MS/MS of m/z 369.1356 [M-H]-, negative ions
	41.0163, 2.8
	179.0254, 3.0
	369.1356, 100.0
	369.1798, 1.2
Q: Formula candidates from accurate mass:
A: C14H28ClN2O5P (+1.2 ppm), C17H18F4N4O (+3.2 ppm), C19H19FN4O3 (-3.4 ppm), C15H15FN10O (+3.9 ppm), C16H29Cl2FN2S (+4.4 ppm); 44 CHNOPSFCl formulas within 5 ppm
Q: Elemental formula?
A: C19H19FN4O3
Q: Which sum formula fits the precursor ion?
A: C19H18FN4O3-
Q: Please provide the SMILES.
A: Cn1cccc1C(=O)N1CCC(n2c(=O)[nH]c3ccc(F)cc3c2=O)CC1
Q: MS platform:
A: Orbitrap ID-X
Q: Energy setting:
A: NCE 20
